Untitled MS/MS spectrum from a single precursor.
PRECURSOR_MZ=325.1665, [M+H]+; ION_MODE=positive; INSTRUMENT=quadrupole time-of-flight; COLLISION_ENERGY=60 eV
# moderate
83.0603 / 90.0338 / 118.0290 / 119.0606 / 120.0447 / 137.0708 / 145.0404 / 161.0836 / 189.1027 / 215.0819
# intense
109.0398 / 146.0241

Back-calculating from [M+H]+, 325.1665 - 1.0073 yields a neutral mass of 324.1592 Da.
Within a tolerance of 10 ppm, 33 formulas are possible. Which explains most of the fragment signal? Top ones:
C15H21FN4O3 -1.7 ppm, 90%
C18H20N4O2 +1.8 ppm, 100%
C16H25N2O3P -3.3 ppm, 90%
The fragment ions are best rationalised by C18H20N4O2 (delta +1.8 ppm, RDBE 11).
Identify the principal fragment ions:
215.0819 C12H11N2O2+, loss of C6H10N2
189.1027 C11H13N2O+, loss of C7H8N2O
120.0447 C7H6NO+, loss of C11H15N3O
119.0606 C7H7N2+, loss of C11H14N2O2
118.0290 C7H4NO+, loss of C11H17N3O
109.0398 C5H5N2O+, loss of C13H16N2O
90.0338 C6H4N+, loss of C12H17N3O2
Portions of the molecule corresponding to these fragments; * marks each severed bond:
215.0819 *C(=O)Nc1ccc(-c2nc(C)c(C)o2)cc1
189.1027 *Nc1ccc(-c2nc(C)c(C)o2)cc1
120.0447 *C(=O)Nc1ccc(*)cc1
118.0290 *C(=O)Nc1ccc(*)cc1
Note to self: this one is c1c(C)nn(CC)c1C(=O)Nc1ccc(-c2nc(C)c(C)o2)cc1, C18H20N4O2.
